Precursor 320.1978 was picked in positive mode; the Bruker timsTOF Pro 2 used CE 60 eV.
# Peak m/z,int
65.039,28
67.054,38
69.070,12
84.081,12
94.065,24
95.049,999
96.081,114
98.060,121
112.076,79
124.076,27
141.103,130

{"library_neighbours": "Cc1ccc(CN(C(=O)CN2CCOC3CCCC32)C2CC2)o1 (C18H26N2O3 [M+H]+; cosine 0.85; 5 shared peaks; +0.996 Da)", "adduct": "[M+H]+", "candidate_formulas": "C15H30NO4P (-2.3 ppm), C17H25N3O3 (+2.9 ppm), C15H27F2N3S (+3.6 ppm), C11H26N7O2P (+6.2 ppm), C12H25F4N3O2 (+7.0 ppm); 17 CHNOPSFCl formulas within 10 ppm", "formula": "C17H25N3O3", "precursor_ion": "C17H26N3O3+", "fragments": "141.103 C7H13N2O+, 112.076 C6H10NO+, 98.060 C5H8NO+, 96.081 C6H10N+, 95.049 C6H7O+, 67.054 C5H7+", "smiles": "Cc1ccc(CN(C(=O)CN2CCC(C(N)=O)CC2)C2CC2)o1"}
